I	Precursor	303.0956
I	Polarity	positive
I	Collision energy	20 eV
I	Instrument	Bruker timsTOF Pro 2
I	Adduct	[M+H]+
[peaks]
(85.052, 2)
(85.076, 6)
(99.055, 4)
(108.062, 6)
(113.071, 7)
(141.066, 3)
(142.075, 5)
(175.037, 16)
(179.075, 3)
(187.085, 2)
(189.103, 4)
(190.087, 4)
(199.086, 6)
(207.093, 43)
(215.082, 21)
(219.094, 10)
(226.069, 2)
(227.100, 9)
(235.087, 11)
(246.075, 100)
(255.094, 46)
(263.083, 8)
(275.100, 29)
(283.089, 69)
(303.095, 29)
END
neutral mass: 302.0878
precursor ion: C13H14F3N2O3+
fragments: 283.089 C13H13F2N2O3+; 275.100 C12H14F3N2O2+; 263.083 C13H12FN2O3+; 255.094 C12H13F2N2O2+; 246.075 C11H11F3NO2+; 235.087 C12H12FN2O2+; 215.082 C12H11N2O2+; 175.037 C8H6F3O+
neutral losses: FH (hydrogen fluoride) to 283.089; CO (carbon monoxide) to 275.100
formula: C13H13F3N2O3
rdbe: 7
groups: amide; lactam; benzene ring; piperazine; trifluoromethyl
name: 4-{2-[3-(trifluoromethyl)phenoxy]acetyl}piperazin-2-one
smiles: O=C1CN(C(=O)COc2cccc(C(F)(F)F)c2)CCN1
